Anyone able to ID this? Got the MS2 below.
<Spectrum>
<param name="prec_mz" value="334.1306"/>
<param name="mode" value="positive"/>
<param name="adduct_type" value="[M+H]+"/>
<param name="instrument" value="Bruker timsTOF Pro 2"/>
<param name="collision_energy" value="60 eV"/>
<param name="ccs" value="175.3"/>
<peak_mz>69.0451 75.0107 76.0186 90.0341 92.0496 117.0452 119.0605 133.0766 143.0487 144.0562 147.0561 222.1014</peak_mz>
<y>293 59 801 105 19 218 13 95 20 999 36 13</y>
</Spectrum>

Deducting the [M+H]+ adduct from the precursor gives 334.1306 - 1.0073 = 333.1233 Da.
formula_candidates=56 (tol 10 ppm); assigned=C18H15N5O2; error=+2.2 ppm; rdbe=14
Explaining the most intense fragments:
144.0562 C8H6N3+, loss of C10H10N2O2
133.0766 C8H9N2+, loss of C10H7N3O2
117.0452 C7H5N2+, loss of C11H11N3O2
90.0341 C6H4N+, loss of C12H12N4O2
76.0186 C5H2N+, loss of C13H14N4O2
75.0107 C5HN+, loss of C13H15N4O2
69.0451 C3H5N2+, loss of C15H11N3O2
Fragment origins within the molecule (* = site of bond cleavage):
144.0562 *c1cc(-n2cccn2)ccn1
76.0186 *c1ccnc(*)c1
75.0107 *c1ccnc(*)c1
69.0451 *n1cccn1
This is 1-methyl-4-[4-(1H-pyrazol-1-yl)pyridine-2-carbonyl]-1,2,3,4-tetrahydroquinoxalin-2-one (C18H15N5O2): CN1C(=O)CN(C(=O)c2cc(-n3cccn3)ccn2)c2ccccc21
